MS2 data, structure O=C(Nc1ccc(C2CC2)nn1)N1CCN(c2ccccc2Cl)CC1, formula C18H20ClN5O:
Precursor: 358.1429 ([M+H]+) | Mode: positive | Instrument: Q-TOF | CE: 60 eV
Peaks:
+++ (>30%): 162.067, 154.043 [C8H9ClN+], 118.066 [C8H8N+]
++ (5-30%): 136.052, 135.056, 92.050 [C6H6N+]
Collision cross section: 192.9
